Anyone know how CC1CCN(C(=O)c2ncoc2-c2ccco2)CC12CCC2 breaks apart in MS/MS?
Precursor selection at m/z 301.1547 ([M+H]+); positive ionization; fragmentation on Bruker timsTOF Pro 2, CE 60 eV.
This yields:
# MZ	Relative	label
78.0353	19	C5H4N+
81.0713	3	C6H9+
95.0138	22
106.0297	100	C6H4NO+
134.0245	4	C7H4NO2+
162.0196	12	C8H4NO3+
Collision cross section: 166.6
